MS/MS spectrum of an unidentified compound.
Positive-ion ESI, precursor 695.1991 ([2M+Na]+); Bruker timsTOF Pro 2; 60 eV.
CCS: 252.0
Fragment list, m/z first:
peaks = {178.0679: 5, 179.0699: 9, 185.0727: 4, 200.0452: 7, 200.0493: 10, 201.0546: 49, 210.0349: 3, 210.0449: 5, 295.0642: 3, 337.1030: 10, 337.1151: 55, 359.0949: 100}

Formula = C15H17FN4O2S
Smiles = CCCn1c(O)nnc1SC1CCN(c2ccccc2F)C1=O
